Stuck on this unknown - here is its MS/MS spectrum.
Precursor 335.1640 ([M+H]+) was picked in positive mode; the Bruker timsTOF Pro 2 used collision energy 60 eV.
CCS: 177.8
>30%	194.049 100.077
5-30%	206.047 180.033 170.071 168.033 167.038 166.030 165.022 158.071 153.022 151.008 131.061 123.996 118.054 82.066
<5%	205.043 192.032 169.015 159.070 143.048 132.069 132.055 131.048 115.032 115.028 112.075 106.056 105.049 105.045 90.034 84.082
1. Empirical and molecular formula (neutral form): C17H23ClN4O
2. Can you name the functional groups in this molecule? alcohol, tertiary amine, aniline nitrogen, nitrile, pyridine, piperidine, pyrrolidine
3. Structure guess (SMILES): Cc1nc(N2CCCC(CN3CCC(O)C3)C2)c(Cl)cc1C#N
4. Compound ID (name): 5-chloro-6-{3-[(3-hydroxypyrrolidin-1-yl)methyl]piperidin-1-yl}-2-methylpyridine-3-carbonitrile
